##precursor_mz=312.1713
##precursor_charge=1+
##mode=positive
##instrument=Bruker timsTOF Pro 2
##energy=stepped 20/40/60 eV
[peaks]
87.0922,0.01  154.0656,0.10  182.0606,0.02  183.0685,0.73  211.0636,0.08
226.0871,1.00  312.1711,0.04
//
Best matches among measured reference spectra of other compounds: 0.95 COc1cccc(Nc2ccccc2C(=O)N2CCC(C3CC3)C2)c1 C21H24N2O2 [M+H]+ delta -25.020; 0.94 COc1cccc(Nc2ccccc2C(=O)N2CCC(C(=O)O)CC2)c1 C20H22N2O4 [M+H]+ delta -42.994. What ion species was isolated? [M+H]+. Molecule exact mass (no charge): 311.1634. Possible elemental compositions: C18H21N3O2 (+2.1 ppm), C16H26NO3P (-3.2 ppm), C10H26ClN7S (-6.0 ppm), C13H19F2N7 (-9.6 ppm); 26 CHNOPSFCl formulas within 10 ppm. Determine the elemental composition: C18H21N3O2. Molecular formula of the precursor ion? C18H22N3O2+. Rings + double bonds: 10. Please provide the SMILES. COc1cccc(Nc2ccccc2C(=O)N2CCC(N)C2)c1.
